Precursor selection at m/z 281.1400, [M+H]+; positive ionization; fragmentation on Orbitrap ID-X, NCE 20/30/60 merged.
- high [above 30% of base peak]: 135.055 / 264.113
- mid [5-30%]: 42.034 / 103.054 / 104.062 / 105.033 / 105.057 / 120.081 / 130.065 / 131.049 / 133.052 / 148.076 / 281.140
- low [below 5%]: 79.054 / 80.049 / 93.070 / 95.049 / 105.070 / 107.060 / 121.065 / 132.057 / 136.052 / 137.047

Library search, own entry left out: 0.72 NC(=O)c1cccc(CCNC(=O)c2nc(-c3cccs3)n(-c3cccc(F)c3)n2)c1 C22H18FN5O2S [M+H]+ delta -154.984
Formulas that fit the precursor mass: C16H16N4O (+1.1 ppm), C12H21FO6 (+1.8 ppm), C13H17FN4O2 (-3.0 ppm); 9 CHNOPSFCl formulas within 5 ppm
Anyone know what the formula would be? C16H16N4O
Formula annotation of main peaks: 264.113 C16H14N3O+, 148.076 C9H10NO+, 131.049 C9H7O+, 105.033 C7H5O+, 103.054 C8H7+
Putative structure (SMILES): CC(N)c1ccc(C(=O)Nc2ccnc3[nH]ccc23)cc1
